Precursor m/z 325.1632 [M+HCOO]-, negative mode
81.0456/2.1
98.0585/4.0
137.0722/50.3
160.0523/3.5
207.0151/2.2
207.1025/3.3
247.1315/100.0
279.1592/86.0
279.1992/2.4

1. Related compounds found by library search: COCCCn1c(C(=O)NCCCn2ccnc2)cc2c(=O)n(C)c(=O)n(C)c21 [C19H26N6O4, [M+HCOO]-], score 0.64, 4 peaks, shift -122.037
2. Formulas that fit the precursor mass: C12H20N6O2 (+0.8 ppm), C7H21ClN10 (+3.9 ppm), C17H22F2O (+4.0 ppm), C20H21F (+8.1 ppm), C10H19F3N6 (+9.5 ppm); 16 CHNOPSFCl formulas within 10 ppm
3. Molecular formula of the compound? C12H20N6O2
4. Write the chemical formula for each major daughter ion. 279.1592 C12H19N6O2-; 247.1315 C11H15N6O-; 137.0722 C7H9N2O-
5. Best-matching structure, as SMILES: COCC1(C(N)=O)CCCN1Cc1nnnn1C1CC1
6. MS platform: Bruker timsTOF Pro 2
7. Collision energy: 20 eV
8. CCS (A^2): 170.5
